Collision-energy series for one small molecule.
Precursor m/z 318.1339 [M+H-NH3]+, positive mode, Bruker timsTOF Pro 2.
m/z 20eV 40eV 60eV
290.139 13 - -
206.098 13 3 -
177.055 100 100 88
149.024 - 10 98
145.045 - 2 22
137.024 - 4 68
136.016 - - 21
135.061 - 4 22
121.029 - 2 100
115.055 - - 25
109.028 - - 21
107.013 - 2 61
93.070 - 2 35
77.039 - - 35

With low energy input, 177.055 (C10H9O3+) is the prominent product ion; with high energy input, 121.029 (C7H5O2+) is.
{"fragments": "290.139 C16H20NO4+; 177.055 C10H9O3+; 149.024 C8H5O3+; 137.024 C7H5O3+; 136.016 C7H4O3+; 121.029 C7H5O2+; 115.055 C9H7+; 109.028 C6H5O2+", "formula": "C17H22N2O5", "smiles": "COCC1(C(N)=O)CCCN1C(=O)c1ccc2c(c1)OCCCO2"}
